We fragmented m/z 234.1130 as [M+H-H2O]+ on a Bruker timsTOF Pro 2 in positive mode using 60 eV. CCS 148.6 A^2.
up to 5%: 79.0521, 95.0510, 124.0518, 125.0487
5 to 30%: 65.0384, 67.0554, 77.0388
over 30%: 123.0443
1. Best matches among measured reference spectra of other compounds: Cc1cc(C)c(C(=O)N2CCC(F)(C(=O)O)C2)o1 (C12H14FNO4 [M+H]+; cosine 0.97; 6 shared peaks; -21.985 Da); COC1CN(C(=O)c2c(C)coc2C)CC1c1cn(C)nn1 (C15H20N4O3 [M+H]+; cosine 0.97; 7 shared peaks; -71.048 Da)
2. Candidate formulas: C13H17NO4 (+2.1 ppm), C10H18FNO5 (-2.4 ppm), C7H18N5O3P (+6.2 ppm); 9 CHNOPSFCl formulas within 10 ppm
3. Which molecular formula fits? C13H17NO4
4. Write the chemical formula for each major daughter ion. 123.0443 C7H7O2+; 77.0388 C6H5+; 67.0554 C5H7+; 65.0384 C5H5+
5. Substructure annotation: carboxylic acid, amide, pyrrolidine, furan
6. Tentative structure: Cc1cc(C)c(C(=O)N2CCCC2CC(=O)O)o1
